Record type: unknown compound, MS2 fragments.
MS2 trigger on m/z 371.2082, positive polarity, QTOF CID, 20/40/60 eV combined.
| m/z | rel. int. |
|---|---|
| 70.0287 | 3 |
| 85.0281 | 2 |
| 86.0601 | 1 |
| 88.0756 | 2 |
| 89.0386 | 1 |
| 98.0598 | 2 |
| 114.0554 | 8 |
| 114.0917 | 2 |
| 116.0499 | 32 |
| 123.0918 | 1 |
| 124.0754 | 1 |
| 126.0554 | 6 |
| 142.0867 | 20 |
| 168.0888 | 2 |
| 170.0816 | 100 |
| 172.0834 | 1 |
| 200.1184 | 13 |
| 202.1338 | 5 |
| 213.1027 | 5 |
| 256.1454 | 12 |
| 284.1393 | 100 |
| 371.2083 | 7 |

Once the [M+H]+ adduct is accounted for, M = 371.2082 - 1.0073 = 370.2009 Da.
For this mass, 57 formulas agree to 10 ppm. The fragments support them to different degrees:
C13H26N10OS -0.7 ppm, 99%
C20H26N4O3 +1.2 ppm, 100%
C18H31N2O4P -3.3 ppm, 99%
C14H27N8O2P +4.0 ppm, 99%
Result: C20H26N4O3 (+1.2 ppm, RDBE 10). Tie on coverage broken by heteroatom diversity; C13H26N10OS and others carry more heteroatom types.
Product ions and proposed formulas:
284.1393 C16H18N3O2+, loss of morpholine (C4H9NO)
256.1454 C15H18N3O+, loss of C5H9NO2
202.1338 C12H16N3+, loss of C8H11NO3
200.1184 C12H14N3+, loss of C8H13NO3
170.0816 C8H12NO3+, loss of C12H15N3
142.0867 C7H12NO2+, loss of C13H15N3O
126.0554 C6H8NO2+, loss of C14H19N3O
116.0499 C8H6N+, loss of C12H21N3O3
114.0554 C5H8NO2+, loss of C15H19N3O
Matched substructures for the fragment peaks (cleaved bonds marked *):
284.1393 *C(=O)CCC(=O)N1CCN(Cc2ccc(C#N)cc2)CC1
256.1454 *CCC(=O)N1CCN(Cc2ccc(C#N)cc2)CC1
202.1338 *N1CCN(Cc2ccc(C#N)cc2)CC1
200.1184 *N1CCN(Cc2ccc(C#N)cc2)CC1
The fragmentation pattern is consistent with N#Cc1ccc(CN2CCN(C(=O)CCC(=O)N3CCOCC3)CC2)cc1, formula C20H26N4O3.
